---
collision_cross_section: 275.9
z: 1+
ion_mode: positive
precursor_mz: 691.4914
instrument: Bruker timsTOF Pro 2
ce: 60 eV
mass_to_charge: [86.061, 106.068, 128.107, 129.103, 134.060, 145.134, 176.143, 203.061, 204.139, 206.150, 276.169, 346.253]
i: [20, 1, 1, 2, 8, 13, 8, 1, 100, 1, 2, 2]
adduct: [2M+H]+
neutral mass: 345.2416
formula: C20H31N3O2
precursor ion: C40H63N6O4+
groups: amide, aniline nitrogen, benzene ring, piperidine
smiles: CC(=O)NC1CCCN(C(=O)c2cccc(NC(C)C(C)C)c2C)C1
name: N-(1-{2-methyl-3-[(3-methylbutan-2-yl)amino]benzoyl}piperidin-3-yl)acetamide
